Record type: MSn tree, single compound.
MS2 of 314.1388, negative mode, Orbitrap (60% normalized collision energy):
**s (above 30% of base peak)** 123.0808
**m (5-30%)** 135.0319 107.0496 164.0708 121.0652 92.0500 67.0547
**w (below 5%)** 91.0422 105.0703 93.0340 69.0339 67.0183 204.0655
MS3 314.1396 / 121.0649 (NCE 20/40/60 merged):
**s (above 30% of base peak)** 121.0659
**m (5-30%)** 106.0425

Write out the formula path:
C18H20NO4-, minus C10H11NO3 gives C8H9O-
adduct	[M-H]-
formula	C18H21NO4
smiles	CCOC(=O)c1ccc(NC(=O)CCc2ccc(CC)o2)cc1
